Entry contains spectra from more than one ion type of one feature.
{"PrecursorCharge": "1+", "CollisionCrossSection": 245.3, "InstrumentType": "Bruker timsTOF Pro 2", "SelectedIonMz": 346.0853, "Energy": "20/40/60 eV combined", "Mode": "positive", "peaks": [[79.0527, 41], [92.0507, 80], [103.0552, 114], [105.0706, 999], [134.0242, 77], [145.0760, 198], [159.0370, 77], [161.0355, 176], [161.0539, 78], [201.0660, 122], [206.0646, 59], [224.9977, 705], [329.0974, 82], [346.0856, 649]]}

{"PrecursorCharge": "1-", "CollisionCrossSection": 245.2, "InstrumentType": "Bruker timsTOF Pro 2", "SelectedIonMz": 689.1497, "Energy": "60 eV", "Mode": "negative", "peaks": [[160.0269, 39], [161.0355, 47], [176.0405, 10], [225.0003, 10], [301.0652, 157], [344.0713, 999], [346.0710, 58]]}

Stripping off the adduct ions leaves 345.0780 from 346.0853 as [M+H]+, 345.0785 from 689.1497 as [2M-H]-.
Neutral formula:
C16H15N3O4S
Major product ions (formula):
from the [M+H]+ precursor, 224.9977 C8H5N2O4S+, 161.0355 C8H5N2O2+, 105.0706 C8H9+, 103.0552 C8H7+, 79.0527 C6H7+
Report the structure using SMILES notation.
Cc1cccc(CNS(=O)(=O)c2ccc3[nH]c(=O)[nH]c(=O)c3c2)c1
